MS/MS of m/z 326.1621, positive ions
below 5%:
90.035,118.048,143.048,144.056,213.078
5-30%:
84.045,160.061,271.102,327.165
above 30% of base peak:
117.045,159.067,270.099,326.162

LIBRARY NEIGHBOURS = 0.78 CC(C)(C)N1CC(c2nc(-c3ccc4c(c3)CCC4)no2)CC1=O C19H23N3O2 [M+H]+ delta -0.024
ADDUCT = [M+H]+
NEUTRAL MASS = 325.1539
CANDIDATE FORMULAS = C9H21ClFN9O (+2.0 ppm), C17H19N5O2 (+2.9 ppm), C17H27NOS2 (+4.4 ppm), C14H25F2NO3S (+7.7 ppm), C12H17F2N9 (-8.2 ppm); 30 CHNOPSFCl formulas within 10 ppm
FORMULA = C17H19N5O2
PRECURSOR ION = C17H20N5O2+
FRAGMENTS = 270.099 C13H12N5O2+; 159.067 C8H7N4+; 144.056 C8H6N3+; 117.045 C7H5N2+; 84.045 C4H6NO+
NEUTRAL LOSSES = C4H8 (butene) to 270.099
SMILES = CC(C)(C)N1CC(c2nc(-c3nccc4[nH]ccc34)no2)CC1=O
INSTRUMENT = Bruker timsTOF Pro 2
COLLISION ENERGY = stepped 20/40/60 eV
CCS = 183.3
